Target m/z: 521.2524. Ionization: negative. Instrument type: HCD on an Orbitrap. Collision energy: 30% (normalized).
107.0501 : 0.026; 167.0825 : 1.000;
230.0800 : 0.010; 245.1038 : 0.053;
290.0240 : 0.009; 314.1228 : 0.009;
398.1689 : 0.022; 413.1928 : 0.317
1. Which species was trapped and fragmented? [M-H]-
2. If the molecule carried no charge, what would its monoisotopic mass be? 522.2591
3. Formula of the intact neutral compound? C27H34N6O5
4. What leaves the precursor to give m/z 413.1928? C7H8O
5. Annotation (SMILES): COc1cc2nc(N3CCN(C(=O)OCc4ccccc4)C(C(=O)NC(C)(C)C)C3)nc(N)c2cc1OC
